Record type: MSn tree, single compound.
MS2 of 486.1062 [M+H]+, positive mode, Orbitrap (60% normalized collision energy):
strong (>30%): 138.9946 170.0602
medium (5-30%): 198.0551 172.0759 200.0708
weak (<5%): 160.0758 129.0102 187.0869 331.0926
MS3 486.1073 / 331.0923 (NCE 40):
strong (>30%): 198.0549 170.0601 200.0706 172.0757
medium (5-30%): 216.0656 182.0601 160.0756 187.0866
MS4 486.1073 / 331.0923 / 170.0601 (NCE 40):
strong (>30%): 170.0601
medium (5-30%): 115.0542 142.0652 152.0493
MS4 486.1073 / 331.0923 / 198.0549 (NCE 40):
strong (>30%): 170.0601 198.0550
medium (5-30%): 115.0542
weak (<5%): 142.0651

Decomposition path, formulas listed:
C23H21ClN3O7+, minus C7H6ClNO gives C16H15N2O6+, minus C5H7NO5 gives C11H8NO+
C23H21ClN3O7+, minus C7H6ClNO gives C16H15N2O6+, minus C4H7NO4 gives C12H8NO2+
1. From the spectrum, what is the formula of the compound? C23H20ClN3O7
2. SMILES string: O=C(O)CC(NC(=O)C(Cc1cc(=O)[nH]c2ccccc12)NC(=O)c1ccc(Cl)cc1)C(=O)O
